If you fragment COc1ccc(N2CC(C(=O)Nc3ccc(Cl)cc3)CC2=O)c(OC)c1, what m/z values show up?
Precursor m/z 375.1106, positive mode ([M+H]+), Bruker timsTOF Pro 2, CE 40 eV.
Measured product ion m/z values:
big peaks [>30%] at m/z 166.087,151.063.
mid-size peaks [5-30%] at m/z 150.056,133.053,136.040,179.059,123.068.
small peaks [<5%] at m/z 138.092,148.076,192.103.
